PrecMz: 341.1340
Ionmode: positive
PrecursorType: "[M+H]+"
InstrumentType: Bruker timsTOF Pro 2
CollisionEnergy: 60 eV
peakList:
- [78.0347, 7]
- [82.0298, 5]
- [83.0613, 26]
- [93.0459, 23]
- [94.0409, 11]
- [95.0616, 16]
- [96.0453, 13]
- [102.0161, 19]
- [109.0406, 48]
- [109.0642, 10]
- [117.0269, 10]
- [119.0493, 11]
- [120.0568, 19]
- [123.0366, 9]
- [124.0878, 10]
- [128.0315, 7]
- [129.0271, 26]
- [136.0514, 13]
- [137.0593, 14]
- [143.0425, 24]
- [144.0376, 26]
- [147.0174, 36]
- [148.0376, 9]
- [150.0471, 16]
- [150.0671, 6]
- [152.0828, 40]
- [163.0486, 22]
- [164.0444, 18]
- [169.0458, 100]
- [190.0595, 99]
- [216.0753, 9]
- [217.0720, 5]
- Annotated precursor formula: C14H16F3N6O+
- Main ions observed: 190.0595 C7H7F3N3+, 152.0828 C7H10N3O+, 147.0174 C5H2F3N2+, 109.0406 C5H5N2O+, 83.0613 C4H7N2+
- What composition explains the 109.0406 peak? C5H5N2O+
- m/z 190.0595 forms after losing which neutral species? C7H9N3O
- Based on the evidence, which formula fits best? C14H15F3N6O
- From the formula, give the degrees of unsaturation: 9
- Functional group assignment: methoxy, aniline nitrogen, piperazine, pyrimidine, trifluoromethyl
- Report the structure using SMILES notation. n1ccc(C(F)(F)F)nc1N1CCN(c2nccc(OC)n2)CC1
